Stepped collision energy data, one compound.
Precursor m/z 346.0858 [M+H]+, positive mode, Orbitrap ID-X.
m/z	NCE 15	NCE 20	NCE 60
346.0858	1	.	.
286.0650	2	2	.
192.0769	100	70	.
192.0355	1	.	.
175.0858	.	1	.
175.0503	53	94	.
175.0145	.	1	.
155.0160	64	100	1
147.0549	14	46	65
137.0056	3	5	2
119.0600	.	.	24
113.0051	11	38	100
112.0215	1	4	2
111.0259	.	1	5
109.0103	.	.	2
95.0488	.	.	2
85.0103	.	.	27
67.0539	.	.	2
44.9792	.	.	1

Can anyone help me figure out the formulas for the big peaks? 192.0769 C9H10N3O2+, 175.0503 C9H7N2O2+, 155.0160 C7H7O2S+, 147.0549 C8H7N2O+, 119.0600 C7H7N2+, 85.0103 C4H5S+. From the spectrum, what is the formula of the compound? C16H15N3O4S. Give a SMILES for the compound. O=C(O)CC(NC(=O)Cn1c(=O)[nH]c2ccccc21)c1cccs1.
